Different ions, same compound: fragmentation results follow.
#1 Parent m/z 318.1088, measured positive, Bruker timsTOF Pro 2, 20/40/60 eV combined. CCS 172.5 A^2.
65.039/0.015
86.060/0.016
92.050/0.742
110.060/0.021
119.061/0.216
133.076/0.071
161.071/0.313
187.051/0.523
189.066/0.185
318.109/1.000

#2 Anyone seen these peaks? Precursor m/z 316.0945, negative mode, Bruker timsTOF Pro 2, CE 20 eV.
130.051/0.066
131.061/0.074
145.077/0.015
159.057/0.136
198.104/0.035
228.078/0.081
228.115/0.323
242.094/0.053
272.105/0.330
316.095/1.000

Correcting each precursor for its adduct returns 317.1015 from 318.1088 as [M+H]+; 317.1018 from 316.0945 as [M-H]-.
1. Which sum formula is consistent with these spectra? C15H15N3O5
2. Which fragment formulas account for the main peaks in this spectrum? from the [M-H]- precursor, 272.105 C14H14N3O3-; 228.115 C13H14N3O-; 228.078 C12H10N3O2-; 159.057 C9H7N2O-; 131.061 C8H7N2-
3. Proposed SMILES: Cc1ccn2c(=O)c(C(=O)N3CCOC(C(=O)O)C3)cnc2c1
